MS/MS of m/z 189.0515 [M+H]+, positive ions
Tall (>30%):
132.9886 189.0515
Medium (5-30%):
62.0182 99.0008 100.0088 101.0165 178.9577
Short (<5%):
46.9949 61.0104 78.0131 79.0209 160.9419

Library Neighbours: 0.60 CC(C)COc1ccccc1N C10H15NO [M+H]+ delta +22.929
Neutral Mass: 188.0442
Formula: C7H12N2S2
Precursor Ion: C7H13N2S2+
Fragments: 132.9886 C3H5N2S2+, 101.0165 C3H5N2S+, 100.0088 C3H4N2S+, 99.0008 C3H3N2S+, 62.0182 C2H6S+
Class: Imidazoles
Smiles: CCC(C)SSc1ncc[nH]1
Instrument: Orbitrap ID-X
Collision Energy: NCE 20%
